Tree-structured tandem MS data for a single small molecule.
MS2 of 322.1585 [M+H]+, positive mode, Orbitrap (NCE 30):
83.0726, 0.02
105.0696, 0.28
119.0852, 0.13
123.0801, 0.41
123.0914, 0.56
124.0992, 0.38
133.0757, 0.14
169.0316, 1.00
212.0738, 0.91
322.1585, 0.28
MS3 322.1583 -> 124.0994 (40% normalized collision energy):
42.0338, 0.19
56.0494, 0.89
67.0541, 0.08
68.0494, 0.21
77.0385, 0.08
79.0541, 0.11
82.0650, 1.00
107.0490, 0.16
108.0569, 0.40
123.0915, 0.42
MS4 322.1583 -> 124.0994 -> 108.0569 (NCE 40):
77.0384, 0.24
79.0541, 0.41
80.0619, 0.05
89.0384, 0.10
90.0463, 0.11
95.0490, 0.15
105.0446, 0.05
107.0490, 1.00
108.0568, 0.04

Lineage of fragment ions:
C16H24N3O2S+ -(C9H12NO2S)-> C7H12N2+
Formula	C16H23N3O2S
Smiles	Cc1ccc(C)c(S(=O)(=O)N(C)Cc2c(C)nn(C)c2C)c1
